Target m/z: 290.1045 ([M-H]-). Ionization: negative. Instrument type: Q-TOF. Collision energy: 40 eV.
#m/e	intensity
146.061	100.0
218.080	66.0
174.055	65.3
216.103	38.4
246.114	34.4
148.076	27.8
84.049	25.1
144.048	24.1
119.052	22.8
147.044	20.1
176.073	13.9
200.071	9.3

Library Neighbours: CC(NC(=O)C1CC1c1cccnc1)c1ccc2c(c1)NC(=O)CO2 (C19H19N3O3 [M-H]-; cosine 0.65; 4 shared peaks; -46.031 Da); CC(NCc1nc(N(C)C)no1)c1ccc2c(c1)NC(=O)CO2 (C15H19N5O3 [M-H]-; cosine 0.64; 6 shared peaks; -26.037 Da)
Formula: C15H17NO5
Fragments: 216.103 C13H14NO2-, 174.055 C10H8NO2-, 146.061 C9H8NO-
Smiles: O=C(NC(C(=O)O)c1ccc2c(c1)CCO2)C1CCCO1
